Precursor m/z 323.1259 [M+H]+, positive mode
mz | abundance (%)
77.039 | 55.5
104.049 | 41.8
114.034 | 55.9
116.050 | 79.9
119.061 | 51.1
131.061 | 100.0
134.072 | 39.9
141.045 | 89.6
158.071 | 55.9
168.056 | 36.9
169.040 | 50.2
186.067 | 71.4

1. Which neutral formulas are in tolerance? C16H14N6O2 (+2.5 ppm), C15H19ClN4O2 (-3.2 ppm), C16H22N2OS2 (+3.9 ppm), C24H15F (+8.8 ppm); 62 CHNOPSFCl formulas within 10 ppm
2. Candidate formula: C16H14N6O2
3. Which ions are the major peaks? 77.039 C6H5+
4. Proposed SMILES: CCc1nc(Cn2cnc3c(cnn3-c3ccccc3)c2=O)no1
5. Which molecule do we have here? 5-[(5-ethyl-1,2,4-oxadiazol-3-yl)methyl]-1-phenyl-1H,4H,5H-pyrazolo[3,4-d]pyrimidin-4-one
6. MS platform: Bruker timsTOF Pro 2
7. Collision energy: 60 eV
8. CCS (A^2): 179.9
